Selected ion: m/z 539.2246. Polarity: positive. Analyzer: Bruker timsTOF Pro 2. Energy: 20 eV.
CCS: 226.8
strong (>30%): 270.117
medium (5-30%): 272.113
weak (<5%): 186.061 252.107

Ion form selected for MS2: [2M+H]+
Write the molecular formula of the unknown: C13H19NO3S
Suggested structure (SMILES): CCS(=O)(=O)c1ccc(NC2CCCC2O)cc1
